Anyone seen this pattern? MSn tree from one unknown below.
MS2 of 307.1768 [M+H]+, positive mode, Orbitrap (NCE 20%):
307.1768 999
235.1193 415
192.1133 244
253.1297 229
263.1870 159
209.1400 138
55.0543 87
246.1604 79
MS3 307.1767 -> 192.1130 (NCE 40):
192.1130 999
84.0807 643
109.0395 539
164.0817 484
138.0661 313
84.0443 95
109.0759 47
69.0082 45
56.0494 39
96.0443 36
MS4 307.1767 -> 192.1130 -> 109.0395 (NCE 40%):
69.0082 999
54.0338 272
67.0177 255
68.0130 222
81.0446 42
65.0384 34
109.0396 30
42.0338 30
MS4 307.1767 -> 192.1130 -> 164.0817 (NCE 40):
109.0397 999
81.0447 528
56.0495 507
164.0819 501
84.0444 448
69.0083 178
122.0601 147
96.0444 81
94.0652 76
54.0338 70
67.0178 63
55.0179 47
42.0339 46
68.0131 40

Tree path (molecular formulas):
C15H23N4O3+ -(C5H9NO2)-> C10H14N3O+ -(C5H9N)-> C5H5N2O+
C15H23N4O3+ -(C5H9NO2)-> C10H14N3O+ -(C2H4)-> C8H10N3O+
Q: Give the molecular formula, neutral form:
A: C15H22N4O3
Q: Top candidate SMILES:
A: Cc1cc(=O)[nH]c(N2CCCC(NC(=O)OCC3CC3)C2)n1
